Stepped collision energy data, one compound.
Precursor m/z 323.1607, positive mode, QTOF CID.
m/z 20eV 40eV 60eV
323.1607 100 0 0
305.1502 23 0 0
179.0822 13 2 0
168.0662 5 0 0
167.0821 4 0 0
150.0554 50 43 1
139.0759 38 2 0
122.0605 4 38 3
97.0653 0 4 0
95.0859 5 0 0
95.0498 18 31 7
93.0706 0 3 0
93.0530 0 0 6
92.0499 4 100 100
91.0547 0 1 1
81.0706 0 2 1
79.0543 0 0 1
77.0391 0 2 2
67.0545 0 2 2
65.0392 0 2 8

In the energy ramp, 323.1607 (C16H23N2O5+) starts as the base peak and 92.0499 (C6H6N+) ends as it.
1. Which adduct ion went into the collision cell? [M+H]+
2. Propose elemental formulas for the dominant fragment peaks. 305.1502 C16H21N2O4+, 179.0822 C9H11N2O2+, 150.0554 C8H8NO2+, 139.0759 C8H11O2+, 122.0605 C7H8NO+, 95.0498 C6H7O+, 92.0499 C6H6N+
3. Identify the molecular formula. C16H22N2O5
4. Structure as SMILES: c1c(C)cnc(C(=O)NCC(C(=O)O)C2CCOCC2)c1OC
